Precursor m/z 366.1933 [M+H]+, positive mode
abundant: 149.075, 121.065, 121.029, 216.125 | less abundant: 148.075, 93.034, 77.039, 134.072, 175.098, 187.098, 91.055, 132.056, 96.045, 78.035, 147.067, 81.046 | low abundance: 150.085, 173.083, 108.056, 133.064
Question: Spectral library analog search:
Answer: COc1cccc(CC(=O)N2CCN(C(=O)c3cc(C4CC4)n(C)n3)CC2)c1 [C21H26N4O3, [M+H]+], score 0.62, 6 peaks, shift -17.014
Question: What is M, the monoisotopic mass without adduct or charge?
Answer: 365.1852
Question: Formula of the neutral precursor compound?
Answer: C20H23N5O2
Question: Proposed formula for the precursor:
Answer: C20H24N5O2+
Question: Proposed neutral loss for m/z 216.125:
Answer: C9H10O2
Question: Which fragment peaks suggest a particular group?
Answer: 77.039 = phenyl
Question: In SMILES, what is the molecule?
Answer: CCOc1cccc(C(=O)N2CCC(Nc3ccc4nc(C)cn4n3)C2)c1
Question: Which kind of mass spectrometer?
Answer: Bruker timsTOF Pro 2
Question: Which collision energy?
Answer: 60 eV
Question: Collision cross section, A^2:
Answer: 193.7
